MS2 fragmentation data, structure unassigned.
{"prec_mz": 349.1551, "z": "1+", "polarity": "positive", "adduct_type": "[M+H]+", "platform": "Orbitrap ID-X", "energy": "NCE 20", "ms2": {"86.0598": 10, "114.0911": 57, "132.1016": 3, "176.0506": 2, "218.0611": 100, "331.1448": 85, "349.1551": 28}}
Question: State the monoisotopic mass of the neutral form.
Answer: 348.1485
Question: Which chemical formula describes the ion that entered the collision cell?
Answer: C18H22FN2O4+
Question: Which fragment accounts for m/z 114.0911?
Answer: C6H12NO+
Question: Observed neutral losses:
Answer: H2O (water) to 331.1448
Question: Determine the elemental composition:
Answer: C18H21FN2O4
Question: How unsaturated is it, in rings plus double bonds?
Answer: 9
Question: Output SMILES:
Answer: O=C(CCc1ncc(-c2ccccc2F)o1)N1CCOCC1CCO
